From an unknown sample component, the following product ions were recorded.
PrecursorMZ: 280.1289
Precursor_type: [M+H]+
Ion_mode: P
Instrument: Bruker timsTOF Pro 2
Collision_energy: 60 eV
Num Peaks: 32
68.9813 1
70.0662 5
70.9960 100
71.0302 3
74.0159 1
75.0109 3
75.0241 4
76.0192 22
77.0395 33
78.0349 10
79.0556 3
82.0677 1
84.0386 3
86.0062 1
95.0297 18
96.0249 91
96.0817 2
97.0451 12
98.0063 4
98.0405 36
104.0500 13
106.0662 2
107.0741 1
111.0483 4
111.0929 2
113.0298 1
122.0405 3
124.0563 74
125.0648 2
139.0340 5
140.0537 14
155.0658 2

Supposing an [M+H]+ ion, M works out to 280.1289 - 1.0073 = 279.1216 Da.
18 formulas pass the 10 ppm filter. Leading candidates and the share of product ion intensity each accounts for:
C11H19F2N3OS -0.2 ppm, 91%
C14H18FN3S +3.9 ppm, 100%
C12H20F2NO2P +5.9 ppm, 90%
C11H16F3N3O2 +7.7 ppm, 90%
C11H14FN7O -9.9 ppm, 77%
Best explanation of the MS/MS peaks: C14H18FN3S (+3.9 ppm, RDBE 7).
Observed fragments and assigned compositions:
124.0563 C7H7FN+, loss of C7H12N2S
98.0405 C5H5FN+, loss of C9H14N2S
96.0249 C5H3FN+, loss of C9H16N2S
95.0297 C6H4F+, loss of C8H15N3S
76.0192 C5H2N+, loss of C9H17FN2S
Substructure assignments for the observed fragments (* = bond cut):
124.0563 *C(C)c1cncc(F)c1
98.0405 *c1cncc(F)c1
96.0249 *c1cncc(F)c1
76.0192 *c1cncc(*)c1
Verdict: CC(C)c1nc(CNC(C)c2cncc(F)c2)cs1 (formula C14H18FN3S).
